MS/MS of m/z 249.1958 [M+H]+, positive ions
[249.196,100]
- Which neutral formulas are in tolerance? C15H24N2O (-1.4 ppm), C8H21FN8 (+4.8 ppm)
- Provide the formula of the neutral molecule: C15H24N2O
- MS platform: Orbitrap ID-X
- Which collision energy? NCE 20
